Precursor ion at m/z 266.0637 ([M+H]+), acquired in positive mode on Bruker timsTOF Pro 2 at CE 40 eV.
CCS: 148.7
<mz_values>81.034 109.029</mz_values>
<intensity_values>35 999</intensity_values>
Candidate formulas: C10H10F3NO4 (+0.9 ppm), C6H15ClF2N3O2P (+2.2 ppm), C10H14Cl2FN3 (+5.8 ppm), C10H16ClNO3S (+9.4 ppm); 28 CHNOPSFCl formulas within 10 ppm
Formula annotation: C10H10F3NO4
Fragmentation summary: 109.029 C6H5O2+, 81.034 C5H5O+
Which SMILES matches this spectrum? Cc1ccoc1C(=O)NC(CC(=O)O)C(F)(F)F
